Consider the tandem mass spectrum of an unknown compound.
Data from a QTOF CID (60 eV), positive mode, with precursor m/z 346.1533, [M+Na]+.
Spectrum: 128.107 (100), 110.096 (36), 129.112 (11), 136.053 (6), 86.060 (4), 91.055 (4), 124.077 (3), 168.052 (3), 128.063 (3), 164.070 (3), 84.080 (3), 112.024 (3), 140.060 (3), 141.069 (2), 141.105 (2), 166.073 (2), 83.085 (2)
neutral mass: 323.1634
precursor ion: C19H21N3NaO2+
fragments: 136.053 C6H6N3O+, 128.107 C7H14NO+, 128.063 C10H8+, 110.096 C7H12N+, 91.055 C7H7+, 86.060 C4H8NO+, 84.080 C5H10N+
formula: C19H21N3O2
rdbe: 11
groups: alcohol; tertiary amine; benzene ring; pyrrolidine
smiles: OC1CN(C(C)c2nnc(-c3ccc4ccccc4c3)o2)CC1C
